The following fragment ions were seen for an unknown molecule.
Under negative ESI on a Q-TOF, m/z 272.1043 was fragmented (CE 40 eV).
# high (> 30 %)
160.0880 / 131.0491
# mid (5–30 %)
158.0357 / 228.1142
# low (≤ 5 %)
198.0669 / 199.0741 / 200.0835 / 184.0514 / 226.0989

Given [M-H]-, one obtains M = 272.1043 + 1.0073 = 273.1116 Da.
Neutral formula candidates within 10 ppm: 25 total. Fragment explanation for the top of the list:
C14H15N3O3 +0.9 ppm, 100%
C7H21ClN5O2P -2.1 ppm, 99%
C11H22ClF2NS -5.0 ppm, 94%
C12H20NO4P -5.2 ppm, 99%
C12H12FN7 -8.2 ppm, 95%
Since C14H15N3O3 explains more fragment intensity than any rival, it was chosen (+0.9 ppm, RDBE 9).
Candidate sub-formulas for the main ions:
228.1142 C13H14N3O-, loss of carbon dioxide (CO2)
198.0669 C11H8N3O-, loss of C3H6O2
160.0880 C9H10N3-, loss of C5H4O3
158.0357 C8H4N3O-, loss of C6H10O2
Fragment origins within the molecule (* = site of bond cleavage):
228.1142 *C1(C(=O)Nc2ccc3cnn(CC)c3c2)CC1
198.0669 *n1ncc2ccc(NC(=O)C3(*)CC3)cc21
160.0880 *Nc1ccc2cnn(CC)c2c1
158.0357 *C(=O)Nc1ccc2cnn(*)c2c1
Our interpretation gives 1-[(1-ethyl-1H-indazol-6-yl)carbamoyl]cyclopropane-1-carboxylic acid (C14H15N3O3): CCn1ncc2ccc(NC(=O)C3(C(=O)O)CC3)cc21
